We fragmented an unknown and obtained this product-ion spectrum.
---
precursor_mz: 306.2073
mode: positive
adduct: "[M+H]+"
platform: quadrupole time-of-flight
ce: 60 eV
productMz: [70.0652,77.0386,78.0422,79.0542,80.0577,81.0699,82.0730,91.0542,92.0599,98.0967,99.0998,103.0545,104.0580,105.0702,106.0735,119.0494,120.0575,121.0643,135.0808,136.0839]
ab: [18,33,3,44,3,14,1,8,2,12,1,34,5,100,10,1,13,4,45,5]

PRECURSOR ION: C18H28NO3+
FORMULA: C18H27NO3
GROUPS: amide, methoxy, benzene ring
SMILES: COc1ccccc1C(C)CC(=O)NC(C)C1(OC)CCC1
